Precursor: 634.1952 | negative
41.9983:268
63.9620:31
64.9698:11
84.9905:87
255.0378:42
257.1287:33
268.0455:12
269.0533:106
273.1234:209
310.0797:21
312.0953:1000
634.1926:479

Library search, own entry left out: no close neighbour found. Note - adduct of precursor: [M-H]-. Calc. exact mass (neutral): 635.2025. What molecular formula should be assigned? C29H32F3N5O6S. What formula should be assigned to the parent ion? C29H31F3N5O6S-. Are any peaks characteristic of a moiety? 41.9983 = cyanate. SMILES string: Cc1cc(N2C(=O)NC(=O)C2(C)C)cc(C)c1CCS(=O)(=O)N1CCC2(CC1)N=C(c1ccc(OC(F)(F)F)cc1)NC2=O. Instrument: Orbitrap ID-X, MSn scans merged into one pseudo-MS2. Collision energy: stepped or merged NCE 20/40/45/60.
